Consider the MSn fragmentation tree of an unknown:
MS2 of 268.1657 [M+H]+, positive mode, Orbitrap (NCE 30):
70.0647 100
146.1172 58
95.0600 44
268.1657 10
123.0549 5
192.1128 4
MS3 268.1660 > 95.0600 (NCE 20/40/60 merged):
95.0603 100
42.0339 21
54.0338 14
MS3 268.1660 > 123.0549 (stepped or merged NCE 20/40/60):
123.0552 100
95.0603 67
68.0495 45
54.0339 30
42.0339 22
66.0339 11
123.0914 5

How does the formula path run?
C13H22N3O3+ -(C8H15NO3)-> C5H7N2+
C13H22N3O3+ -(C7H15NO2)-> C6H7N2O+
formula: C13H21N3O3
smiles: C1(OCCOC)CCN(C(=O)Cc2cnn(C)c2)C1
